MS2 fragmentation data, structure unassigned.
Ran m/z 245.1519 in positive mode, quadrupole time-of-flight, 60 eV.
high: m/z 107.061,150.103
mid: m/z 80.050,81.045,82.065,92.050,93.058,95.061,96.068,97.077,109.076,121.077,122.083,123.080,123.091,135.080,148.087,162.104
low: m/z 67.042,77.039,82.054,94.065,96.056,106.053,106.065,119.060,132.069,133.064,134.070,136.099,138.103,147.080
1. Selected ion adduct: [M+H]+
2. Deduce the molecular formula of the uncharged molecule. C12H16N6
3. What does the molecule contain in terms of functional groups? aniline nitrogen; pyrimidine
4. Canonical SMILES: CCc1cc(N2CCn3ncnc3C2)nc(C)n1
